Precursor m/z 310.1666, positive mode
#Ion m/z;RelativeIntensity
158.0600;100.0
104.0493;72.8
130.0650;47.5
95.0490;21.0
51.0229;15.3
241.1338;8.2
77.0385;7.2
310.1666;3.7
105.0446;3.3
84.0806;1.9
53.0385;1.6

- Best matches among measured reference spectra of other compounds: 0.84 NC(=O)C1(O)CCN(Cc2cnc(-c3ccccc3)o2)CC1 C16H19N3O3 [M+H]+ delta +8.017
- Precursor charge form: [M+H]+
- Deduce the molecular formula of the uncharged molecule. C17H19N5O
- What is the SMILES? c1cccc(-c2ncc(CN3CCCC(n4cncn4)C3)o2)c1
- MS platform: Orbitrap ID-X, MSn scans merged into one pseudo-MS2
- Which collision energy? merged NCE 15/20/40/60
